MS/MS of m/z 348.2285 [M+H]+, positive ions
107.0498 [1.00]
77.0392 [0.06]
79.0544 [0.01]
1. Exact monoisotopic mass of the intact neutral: 347.2209
2. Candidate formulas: C19H29N3O3 (+1.0 ppm), C19H32ClF2N (+6.0 ppm), C19H29F4N (-6.9 ppm), C17H28F3N3O (+8.0 ppm), C15H25N9O (+8.7 ppm); 18 CHNOPSFCl formulas within 10 ppm
3. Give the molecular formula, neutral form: C19H29N3O3
4. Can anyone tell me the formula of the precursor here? C19H30N3O3+
5. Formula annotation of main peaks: 107.0498 C7H7O+; 77.0392 C6H5+
6. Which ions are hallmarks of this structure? 107.0498 = hydroxybenzyl, 77.0392 = phenyl
7. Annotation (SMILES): c1cc(CNC2CCN(C(=O)C(C)C)CC2C)ccc1OCC(N)=O
8. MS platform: Bruker timsTOF Pro 2
9. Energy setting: 60 eV
10. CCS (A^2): 186.2
